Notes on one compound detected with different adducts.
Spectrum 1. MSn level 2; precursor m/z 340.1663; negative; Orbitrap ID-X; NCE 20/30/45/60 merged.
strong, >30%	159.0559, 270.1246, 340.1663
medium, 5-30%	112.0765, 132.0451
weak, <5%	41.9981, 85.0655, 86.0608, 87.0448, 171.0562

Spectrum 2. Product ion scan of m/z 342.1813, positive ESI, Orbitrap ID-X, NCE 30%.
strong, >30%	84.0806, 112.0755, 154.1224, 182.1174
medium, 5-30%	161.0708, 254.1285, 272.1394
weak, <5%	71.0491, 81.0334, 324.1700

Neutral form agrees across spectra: 341.1736 from 340.1663 as [M-H]-; 341.1740 from 342.1813 as [M+H]+.
What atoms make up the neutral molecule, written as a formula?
C19H23N3O3
Give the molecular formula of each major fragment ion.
from the [M+H]+ precursor, 182.1174 C10H16NO2+, 161.0708 C9H9N2O+, 154.1224 C9H16NO+, 112.0755 C6H10NO+, 84.0806 C5H10N+
Best-matching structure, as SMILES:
CCCC(=O)N1CCCC(C(=O)Nc2cccc3c(=O)[nH]ccc23)C1
